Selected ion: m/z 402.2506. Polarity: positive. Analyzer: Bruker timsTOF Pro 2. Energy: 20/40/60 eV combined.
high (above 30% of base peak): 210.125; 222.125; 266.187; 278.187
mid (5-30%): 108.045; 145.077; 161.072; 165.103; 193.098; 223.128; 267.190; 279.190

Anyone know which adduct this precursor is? [M+H]+. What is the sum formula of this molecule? C21H31N5O3. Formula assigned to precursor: C21H32N5O3+. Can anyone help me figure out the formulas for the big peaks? 278.187 C15H24N3O2+, 266.187 C14H24N3O2+, 222.125 C11H16N3O2+, 210.125 C10H16N3O2+, 193.098 C10H13N2O2+, 165.103 C9H13N2O+, 161.072 C9H9N2O+, 108.045 C6H6NO+. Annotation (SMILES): COCCn1cc(C2C(CNC(=O)c3cccn3C)CC(=O)N2C(C)(C)C)cn1.
